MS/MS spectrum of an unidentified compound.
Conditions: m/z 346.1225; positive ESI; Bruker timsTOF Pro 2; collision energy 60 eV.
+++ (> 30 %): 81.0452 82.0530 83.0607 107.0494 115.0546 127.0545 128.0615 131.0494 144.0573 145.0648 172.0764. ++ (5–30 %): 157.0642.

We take [M+H]+, so the intact neutral weighs 346.1225 - 1.0073 = 345.1152 Da.
My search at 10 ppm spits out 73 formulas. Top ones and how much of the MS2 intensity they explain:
C10H19N9OS2 -0.5 ppm, 100%
C15H13F2N7O +0.8 ppm, 100%
C17H17ClFN5 -1.2 ppm, 100%
C17H19N3O3S +1.5 ppm, 100%
C17H19N3O3S and C10H19N9OS2 tie on the fragments. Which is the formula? C17H19N3O3S (+1.5 ppm, RDBE 10).
With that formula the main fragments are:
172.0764 C11H10NO+, loss of C6H10N2O2S
131.0494 C9H7O+, loss of C8H13N3O2S
107.0494 C7H7O+, loss of C10H13N3O2S
83.0607 C4H7N2+, loss of C13H13NO3S
82.0530 C4H6N2+, loss of C13H14NO3S
Cleaved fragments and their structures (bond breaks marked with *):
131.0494 *C1(*)C=Cc2ccccc2O1
83.0607 *c1cn(C)cn1
82.0530 *c1cn(C)cn1
The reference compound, Cn1cnc(S(=O)(=O)N2CCCC3(C=Cc4ccccc4O3)C2)c1, has the formula C17H19N3O3S.
